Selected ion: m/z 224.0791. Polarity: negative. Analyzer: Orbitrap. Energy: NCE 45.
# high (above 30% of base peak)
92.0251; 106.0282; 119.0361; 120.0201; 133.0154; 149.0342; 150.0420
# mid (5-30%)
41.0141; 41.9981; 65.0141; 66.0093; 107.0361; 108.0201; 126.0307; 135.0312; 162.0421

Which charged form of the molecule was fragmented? [M-H]-. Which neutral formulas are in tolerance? C8H11N5O3 (+0.8 ppm), C6H13F2N5S (+1.8 ppm), C8H19NO2S2 (+2.9 ppm). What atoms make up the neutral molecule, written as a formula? C8H11N5O3. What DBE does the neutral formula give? 6. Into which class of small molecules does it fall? Organoheterocyclic compounds > Imidazopyrimidines > Purines and purine derivatives. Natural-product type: Alkaloids; Pseudoalkaloids; pteridine alkaloids. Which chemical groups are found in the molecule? alcohol; imidazole; pyrimidine. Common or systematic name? acyclovir. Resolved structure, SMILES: Nc1nc(=O)c2ncn(COCCO)c2[nH]1.
